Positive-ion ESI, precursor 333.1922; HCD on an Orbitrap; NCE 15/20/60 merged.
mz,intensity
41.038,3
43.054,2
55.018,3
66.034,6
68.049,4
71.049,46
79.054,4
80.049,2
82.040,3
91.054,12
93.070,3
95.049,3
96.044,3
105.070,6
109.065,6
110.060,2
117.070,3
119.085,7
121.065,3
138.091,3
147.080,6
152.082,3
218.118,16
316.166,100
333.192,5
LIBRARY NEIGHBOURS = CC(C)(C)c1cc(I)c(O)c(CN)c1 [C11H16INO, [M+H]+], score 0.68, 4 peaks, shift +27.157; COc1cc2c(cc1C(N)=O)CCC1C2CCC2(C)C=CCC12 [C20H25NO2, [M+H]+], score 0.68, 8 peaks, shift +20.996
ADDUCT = [M+H]+
CANDIDATE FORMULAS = C17H24N4O3 (+0.2 ppm), C17H32O2S2 (+1.7 ppm), C10H21FN10O2 (+4.9 ppm); 15 CHNOPSFCl formulas within 5 ppm
FORMULA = C17H24N4O3
FRAGMENTS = 316.166 C17H22N3O3+; 147.080 C10H11O+; 119.085 C9H11+; 109.065 C7H9O+; 105.070 C8H9+; 91.054 C7H7+; 71.049 C4H7O+; 66.034 C4H4N+
SMILES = Cc1ccccc1OCC(O)Cn1cc(C(N)C2CCCO2)nn1
